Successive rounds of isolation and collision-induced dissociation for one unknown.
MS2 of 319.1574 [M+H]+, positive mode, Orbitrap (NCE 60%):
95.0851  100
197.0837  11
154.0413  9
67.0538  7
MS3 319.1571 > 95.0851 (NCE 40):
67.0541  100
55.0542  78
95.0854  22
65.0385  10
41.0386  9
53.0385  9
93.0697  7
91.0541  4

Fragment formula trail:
C18H24ClN2O+ -(C11H13ClN2O)-> C7H11+
formula	C18H23ClN2O
smiles	C1C2CCC1C(C(=O)N1CCN(c3cccc(Cl)c3)CC1)C2
name	1-(bicyclo[2.2.1]hept-2-ylcarbonyl)-4-(3-chlorophenyl)piperazine
